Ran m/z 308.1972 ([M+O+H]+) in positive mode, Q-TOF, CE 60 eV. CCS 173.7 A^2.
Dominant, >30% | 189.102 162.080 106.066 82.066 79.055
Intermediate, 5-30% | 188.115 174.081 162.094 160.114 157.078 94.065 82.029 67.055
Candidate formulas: C16H25N3O2 (+1.1 ppm), C13H26FN3O3 (-2.8 ppm), C14H24F3N3 (+9.5 ppm); 8 CHNOPSFCl formulas within 10 ppm. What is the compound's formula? C16H25N3O2. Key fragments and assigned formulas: 162.080 C9H10N2O+; 157.078 C10H9N2+; 106.066 C7H8N+; 82.066 C5H8N+; 79.055 C6H7+. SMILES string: CCc1ccnc(C(=O)N(C)CC2CC(OC)CN2C)c1.
